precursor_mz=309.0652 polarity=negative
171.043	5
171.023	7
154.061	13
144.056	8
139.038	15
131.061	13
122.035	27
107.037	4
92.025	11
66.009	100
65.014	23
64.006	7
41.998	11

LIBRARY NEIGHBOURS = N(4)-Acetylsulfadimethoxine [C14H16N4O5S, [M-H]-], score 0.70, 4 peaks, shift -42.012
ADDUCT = [M-H]-
FORMULA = C12H14N4O4S
RDBE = 8
CLASS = Benzenoids > Benzene and substituted derivatives > Benzenesulfonamides
GROUPS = methoxy, aniline nitrogen, sulfonamide, benzene ring, pyrimidine
SMILES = c1(OC)cc(NS(=O)(=O)c2ccc(N)cc2)nc(OC)n1
NAME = sulfadimethoxine
INSTRUMENT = Orbitrap ID-X
COLLISION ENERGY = NCE 60%
